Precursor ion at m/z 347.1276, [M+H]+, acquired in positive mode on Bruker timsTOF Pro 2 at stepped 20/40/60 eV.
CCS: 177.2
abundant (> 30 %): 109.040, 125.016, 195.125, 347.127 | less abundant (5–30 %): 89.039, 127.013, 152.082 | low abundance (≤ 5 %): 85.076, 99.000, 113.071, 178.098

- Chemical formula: C17H19ClN4O2
- Structure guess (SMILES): Cn1nccc1C(=O)N1CCN(C(=O)Cc2ccccc2Cl)CC1
- Record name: 2-(2-chlorophenyl)-1-[4-(1-methyl-1H-pyrazole-5-carbonyl)piperazin-1-yl]ethan-1-one
